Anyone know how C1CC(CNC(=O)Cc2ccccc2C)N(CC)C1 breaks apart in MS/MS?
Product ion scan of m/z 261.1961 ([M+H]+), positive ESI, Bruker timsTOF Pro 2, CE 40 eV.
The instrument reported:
strong (>30%): 84.0811 [C5H10N+] 105.0707 [C8H9+] 112.1129 [C7H14N+]
medium (5-30%): 98.0970 [C6H12N+]
weak (<5%): 77.0387 [C6H5+] 79.0543 [C6H7+] 103.0546 [C8H7+] 110.0970 [C7H12N+]
